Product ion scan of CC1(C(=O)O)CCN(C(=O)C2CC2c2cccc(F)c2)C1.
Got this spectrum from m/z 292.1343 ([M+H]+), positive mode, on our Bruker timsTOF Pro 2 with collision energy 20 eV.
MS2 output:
163.056 <100.0%> "C10H8FO+"; 130.087 <83.5%> "C6H12NO2+"; 292.135 <79.7%> "C16H19FNO3+"; 84.081 <14.3%> "C5H10N+"; 135.061 <12.4%> "C9H8F+"; 246.130 <11.1%> "C15H17FNO+"; 145.045 <9.8%> "C10H6F+"; 274.124 <9.5%> "C16H17FNO2+"; 112.076 <9.1%> "C6H10NO+"; 156.067 <8.4%> "C7H10NO3+"; 128.071 <5.0%> "C6H10NO2+"
Ion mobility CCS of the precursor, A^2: 166.8
